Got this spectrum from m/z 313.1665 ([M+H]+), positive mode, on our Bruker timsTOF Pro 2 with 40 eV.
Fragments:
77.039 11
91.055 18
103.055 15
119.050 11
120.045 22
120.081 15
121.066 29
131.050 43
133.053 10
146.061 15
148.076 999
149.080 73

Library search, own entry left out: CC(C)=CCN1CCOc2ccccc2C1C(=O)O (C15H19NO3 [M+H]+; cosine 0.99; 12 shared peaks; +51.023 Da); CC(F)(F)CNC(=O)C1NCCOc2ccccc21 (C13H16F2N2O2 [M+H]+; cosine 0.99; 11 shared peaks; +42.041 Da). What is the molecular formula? C17H20N4O2. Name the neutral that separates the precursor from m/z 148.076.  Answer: C8H11N3O. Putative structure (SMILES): O=C(Nc1cnn(CC2CC2)c1)C1NCCOc2ccccc21.
